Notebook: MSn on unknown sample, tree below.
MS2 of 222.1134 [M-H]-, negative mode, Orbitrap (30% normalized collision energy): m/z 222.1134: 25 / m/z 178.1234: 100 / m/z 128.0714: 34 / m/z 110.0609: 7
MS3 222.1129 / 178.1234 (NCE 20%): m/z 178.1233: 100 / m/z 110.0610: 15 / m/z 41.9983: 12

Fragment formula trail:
C12H16NO3-, minus CO2 gives C11H16NO-
Q: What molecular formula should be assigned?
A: C12H17NO3
Q: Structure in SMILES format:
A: O=C(O)C1CCCN(C(=O)C2CC=CC2)C1
